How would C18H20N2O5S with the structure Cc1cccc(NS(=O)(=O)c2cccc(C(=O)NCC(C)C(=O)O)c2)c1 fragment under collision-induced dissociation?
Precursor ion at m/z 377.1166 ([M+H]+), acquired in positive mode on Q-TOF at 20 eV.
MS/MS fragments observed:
107.073  0.35 <C7H9N+>; 122.060  0.05 <C7H8NO+>; 210.092  0.08; 274.054  0.51 <C14H12NO3S+>; 276.052  0.04; 295.145  0.06; 303.080  0.06 <C15H15N2O3S+>; 331.110  0.03 <C17H19N2O3S+>; 359.106  1.00 <C18H19N2O4S+>; 377.116  0.09 <C18H21N2O5S+>
Collision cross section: 185.0
